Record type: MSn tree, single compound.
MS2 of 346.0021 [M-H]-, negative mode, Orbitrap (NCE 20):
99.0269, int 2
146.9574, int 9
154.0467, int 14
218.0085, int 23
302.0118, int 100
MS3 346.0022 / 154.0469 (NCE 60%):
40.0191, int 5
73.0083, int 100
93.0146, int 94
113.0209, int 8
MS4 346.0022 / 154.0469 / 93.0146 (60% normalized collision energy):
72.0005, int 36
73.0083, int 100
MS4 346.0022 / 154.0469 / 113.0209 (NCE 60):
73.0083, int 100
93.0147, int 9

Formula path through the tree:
C13H10F2NO4S2-, minus C5H4O4S2 gives C8H6F2N-, minus C2H4FN gives C6H2F-
C13H10F2NO4S2-, minus C5H4O4S2 gives C8H6F2N-, minus C2H3N gives C6H3F2-
- What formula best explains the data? C13H11F2NO4S2
- What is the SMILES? CC(NS(=O)(=O)c1ccsc1C(=O)O)c1ccc(F)c(F)c1
